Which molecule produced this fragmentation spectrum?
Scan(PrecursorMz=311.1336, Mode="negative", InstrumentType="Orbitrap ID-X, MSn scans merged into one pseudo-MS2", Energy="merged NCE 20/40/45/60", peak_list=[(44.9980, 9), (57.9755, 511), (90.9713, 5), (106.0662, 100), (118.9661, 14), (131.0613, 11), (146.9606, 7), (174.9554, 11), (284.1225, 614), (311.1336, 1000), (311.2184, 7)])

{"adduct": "[M-H]-", "formula": "C17H20N4S", "name": "{4-[(3-methylphenyl)imino]-2-thioxo-1,3-diazaspiro[4.5]dec-1-yl}acetonitrile", "smiles": "S=C1N=C(Nc2cccc(C)c2)C2(CCCCC2)N1CC#N"}
